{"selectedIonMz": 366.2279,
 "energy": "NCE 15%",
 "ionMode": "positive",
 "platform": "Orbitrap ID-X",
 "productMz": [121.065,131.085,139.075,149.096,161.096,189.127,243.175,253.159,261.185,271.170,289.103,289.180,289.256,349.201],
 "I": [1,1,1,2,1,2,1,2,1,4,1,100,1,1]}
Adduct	[M+NH4]+
Neutral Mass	348.1937
Candidate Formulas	C16H24F4N4 (+1.0 ppm), C20H28O5 (+1.2 ppm), C11H22F2N10O (-1.5 ppm), C13H26ClFN8 (-3.5 ppm); 17 CHNOPSFCl formulas within 5 ppm
Formula	C20H28O5
Fragments	289.180 C18H25O3+, 271.170 C18H23O2+
Class	Lipids and lipid-like molecules > Fatty Acyls > Eicosanoids
Smiles	CCC=CCC1C(=O)C=CC1(CCCCC1CCC(=O)O1)OC(C)=O
